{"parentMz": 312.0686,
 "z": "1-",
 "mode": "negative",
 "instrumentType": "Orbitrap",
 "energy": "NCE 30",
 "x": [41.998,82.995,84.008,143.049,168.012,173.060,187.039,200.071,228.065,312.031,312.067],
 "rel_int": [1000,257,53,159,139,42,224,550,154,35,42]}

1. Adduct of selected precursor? [M-H]-
2. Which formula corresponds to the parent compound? C17H15NO3S
3. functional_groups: amide; alcohol; benzene ring; furan; thiophene
4. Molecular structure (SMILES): O=C(NCC(O)c1ccc(-c2ccco2)cc1)c1cccs1
